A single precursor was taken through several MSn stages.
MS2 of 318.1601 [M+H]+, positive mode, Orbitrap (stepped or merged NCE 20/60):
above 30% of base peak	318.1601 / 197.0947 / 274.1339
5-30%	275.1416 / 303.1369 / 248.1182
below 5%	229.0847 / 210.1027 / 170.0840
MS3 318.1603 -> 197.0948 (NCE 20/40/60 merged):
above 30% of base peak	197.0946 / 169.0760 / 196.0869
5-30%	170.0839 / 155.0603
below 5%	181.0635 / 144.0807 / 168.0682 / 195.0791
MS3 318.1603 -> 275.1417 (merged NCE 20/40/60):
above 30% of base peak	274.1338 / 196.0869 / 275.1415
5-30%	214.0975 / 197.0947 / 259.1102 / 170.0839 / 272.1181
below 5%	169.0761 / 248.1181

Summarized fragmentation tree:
C20H20N3O+ -(C8H9O)-> C12H11N3+
C20H20N3O+ -(C2H3O)-> C18H17N3+
- Formula: C20H19N3O
- Annotation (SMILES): COc1ccc(N2C(C)=Nc3ccc(C)c4nc(C)cc2c34)cc1
- Which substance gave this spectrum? 3-(4-methoxyphenyl)-2,5,7-trimethyl-3H-pyrido[4,3,2-de]quinazoline
